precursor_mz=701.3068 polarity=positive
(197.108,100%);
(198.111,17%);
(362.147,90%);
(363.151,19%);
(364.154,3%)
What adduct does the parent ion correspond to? [2M+Na]+
Determine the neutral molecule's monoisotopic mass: 339.1583
Composition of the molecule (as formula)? C19H21N3O3
What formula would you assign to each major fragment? 362.147 C19H21N3NaO3+, 197.108 C13H13N2+
Structure, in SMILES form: O=C1CCC(C(=O)OCc2nn(-c3ccccc3)c3c2CCC3)CN1
Which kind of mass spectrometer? Bruker timsTOF Pro 2
Energy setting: 60 eV
CCS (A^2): 247.9
